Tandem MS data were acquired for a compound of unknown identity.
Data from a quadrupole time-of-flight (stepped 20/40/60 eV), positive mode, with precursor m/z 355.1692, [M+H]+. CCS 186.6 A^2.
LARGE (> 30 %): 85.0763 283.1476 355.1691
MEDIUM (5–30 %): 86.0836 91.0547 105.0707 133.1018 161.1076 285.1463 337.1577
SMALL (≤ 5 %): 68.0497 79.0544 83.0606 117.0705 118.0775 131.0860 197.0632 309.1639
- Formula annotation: C17H26N2O4S
- Can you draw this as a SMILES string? CCC(C)c1ccc(S(=O)(=O)N2CCN(C(=O)C(C)O)CC2)cc1
